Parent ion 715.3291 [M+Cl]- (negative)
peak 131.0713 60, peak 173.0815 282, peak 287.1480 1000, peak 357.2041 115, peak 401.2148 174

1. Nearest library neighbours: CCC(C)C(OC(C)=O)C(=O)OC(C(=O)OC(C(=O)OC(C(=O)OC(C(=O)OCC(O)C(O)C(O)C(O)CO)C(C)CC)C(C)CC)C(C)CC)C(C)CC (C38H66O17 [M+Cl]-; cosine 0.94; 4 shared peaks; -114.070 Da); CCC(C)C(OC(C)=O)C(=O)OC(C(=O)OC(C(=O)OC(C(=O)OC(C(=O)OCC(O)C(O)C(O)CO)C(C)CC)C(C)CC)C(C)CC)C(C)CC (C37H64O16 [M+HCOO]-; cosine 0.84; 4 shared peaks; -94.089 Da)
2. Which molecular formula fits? C32H56O15
3. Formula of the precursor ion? C32H56ClO15-
4. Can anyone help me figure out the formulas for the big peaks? 287.1480 C14H23O6-, 173.0815 C8H13O4-, 131.0713 C6H11O3-
5. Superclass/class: Peptidomimetics / Depsipeptides
6. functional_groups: ester, alcohol
7. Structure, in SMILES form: CCC(C)C(OC(C)=O)C(=O)OC(C(=O)OC(C(=O)OC(C(=O)OCC(O)C(O)C(O)C(O)CO)C(C)CC)C(C)CC)C(C)CC
8. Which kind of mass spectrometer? Orbitrap ID-X
9. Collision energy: NCE 30
